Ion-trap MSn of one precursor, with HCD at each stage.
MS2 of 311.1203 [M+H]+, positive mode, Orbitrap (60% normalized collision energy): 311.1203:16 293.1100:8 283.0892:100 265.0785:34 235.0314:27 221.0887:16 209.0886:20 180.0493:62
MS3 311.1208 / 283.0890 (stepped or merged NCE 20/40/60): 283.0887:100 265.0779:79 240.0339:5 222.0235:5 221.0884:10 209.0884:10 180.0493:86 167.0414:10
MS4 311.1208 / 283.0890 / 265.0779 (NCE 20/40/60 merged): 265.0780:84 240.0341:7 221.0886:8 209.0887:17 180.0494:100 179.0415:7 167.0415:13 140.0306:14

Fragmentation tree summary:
C15H17F2N2O3+, minus C2H4 gives C13H13F2N2O3+, minus H2O gives C13H11F2N2O2+
Formula: C15H16F2N2O3
Smiles: c1c(F)c(NCCC)c(F)c2c1c(=O)c(C(=O)O)cn2CC
